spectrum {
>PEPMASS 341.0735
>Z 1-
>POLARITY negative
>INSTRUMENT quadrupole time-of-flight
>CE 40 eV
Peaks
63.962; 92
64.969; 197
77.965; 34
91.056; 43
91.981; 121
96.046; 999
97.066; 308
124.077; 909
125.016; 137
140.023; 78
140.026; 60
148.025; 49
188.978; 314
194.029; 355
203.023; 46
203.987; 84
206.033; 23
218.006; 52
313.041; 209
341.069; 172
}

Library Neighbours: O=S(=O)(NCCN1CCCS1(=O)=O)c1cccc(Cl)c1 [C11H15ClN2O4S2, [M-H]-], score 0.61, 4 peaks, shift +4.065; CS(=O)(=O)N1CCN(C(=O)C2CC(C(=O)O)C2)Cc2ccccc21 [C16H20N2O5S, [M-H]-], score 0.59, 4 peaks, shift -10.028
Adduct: [M-H]-
Neutral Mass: 342.0805
Candidate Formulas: C15H19ClN2O3S (+0.8 ppm), C14H11FN8S (-1.1 ppm), C19H16FO3P (-3.9 ppm), C20H16ClFO2 (-4.4 ppm), C12H19FO8S (+6.8 ppm); 106 CHNOPSFCl formulas within 10 ppm
Formula: C15H19ClN2O3S
Fragments: 313.041 C13H14ClN2O3S-; 194.029 C9H8NO2S-; 188.978 C7H6ClO2S-; 125.016 C7H6Cl-; 124.077 C7H10NO-; 97.066 C6H9O-; 96.046 C5H6NO-; 64.969 HO2S-
Smiles: Cc1cccc(Cl)c1S(=O)(=O)N1CC(NC(=O)C2CCC2)C1
Name: N-[1-(2-chloro-6-methylbenzenesulfonyl)azetidin-3-yl]cyclobutanecarboxamide
